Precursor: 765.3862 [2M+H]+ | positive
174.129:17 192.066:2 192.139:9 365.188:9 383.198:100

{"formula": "C22H26N2O4", "fragments": "383.198 C22H27N2O4+, 192.139 C12H18NO+, 174.129 C12H16N+", "groups": "amide; phenol; alcohol; benzene ring; piperidine", "smiles": "C(=O)(c1cc(NC(=O)CC)ccc1O)N1CCCC(CO)(c2ccccc2)C1", "instrument": "Bruker timsTOF Pro 2", "collision_energy": "40 eV", "ccs": "273.8"}
